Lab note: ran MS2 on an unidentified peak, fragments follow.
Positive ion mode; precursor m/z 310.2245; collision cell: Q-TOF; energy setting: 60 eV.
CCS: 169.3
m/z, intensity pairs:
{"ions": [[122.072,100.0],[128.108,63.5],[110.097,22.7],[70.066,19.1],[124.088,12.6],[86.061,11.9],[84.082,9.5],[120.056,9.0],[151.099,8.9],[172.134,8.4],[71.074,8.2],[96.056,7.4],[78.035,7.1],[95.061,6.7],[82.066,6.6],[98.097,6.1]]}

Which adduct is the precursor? [M+H]+. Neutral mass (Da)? 309.2165. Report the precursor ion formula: C15H28N5O2+. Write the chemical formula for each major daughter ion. 128.108 C7H14NO+, 124.088 C6H10N3+, 122.072 C6H8N3+, 110.097 C7H12N+, 70.066 C4H8N+. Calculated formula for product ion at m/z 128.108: C7H14NO+. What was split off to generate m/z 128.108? C8H14N4O. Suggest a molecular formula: C15H27N5O2. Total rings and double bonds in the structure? 5. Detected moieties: alcohol; secondary amine; tertiary amine; morpholine. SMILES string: CC1CN(CC(O)CNC2CCc3ncnn3C2)CC(C)O1.
